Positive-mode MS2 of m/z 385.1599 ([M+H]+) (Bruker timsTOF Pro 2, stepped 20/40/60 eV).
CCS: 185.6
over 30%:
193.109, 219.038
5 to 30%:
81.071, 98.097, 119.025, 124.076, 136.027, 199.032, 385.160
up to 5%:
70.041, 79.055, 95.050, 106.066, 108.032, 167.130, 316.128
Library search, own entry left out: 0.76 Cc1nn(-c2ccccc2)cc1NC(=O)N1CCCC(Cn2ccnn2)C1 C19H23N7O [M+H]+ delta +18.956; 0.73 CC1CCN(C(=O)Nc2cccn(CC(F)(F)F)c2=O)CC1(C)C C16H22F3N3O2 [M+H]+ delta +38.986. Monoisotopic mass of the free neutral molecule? 384.1522. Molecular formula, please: C16H19F3N6O2. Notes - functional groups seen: urea, pyridine, piperidine, trifluoromethyl. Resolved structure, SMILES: O=C(Nc1ccc(OCC(F)(F)F)nc1)N1CCC(Cn2cncn2)CC1. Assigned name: 4-[(1H-1,2,4-triazol-1-yl)methyl]-N-[6-(2,2,2-trifluoroethoxy)pyridin-3-yl]piperidine-1-carboxamide.
